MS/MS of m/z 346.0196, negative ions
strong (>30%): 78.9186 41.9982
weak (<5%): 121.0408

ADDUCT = [M-H]-
NEUTRAL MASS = 347.0269
FORMULA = C15H14BrN3O2
FRAGMENTS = 78.9186 Br-; 41.9982 CNO-
RDBE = 10
GROUPS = amide; benzene ring; pyridine; aryl bromide
SMILES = O=C(NCCNC(=O)c1ccccc1Br)c1ccncc1
INSTRUMENT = Orbitrap ID-X
COLLISION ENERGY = NCE 60%
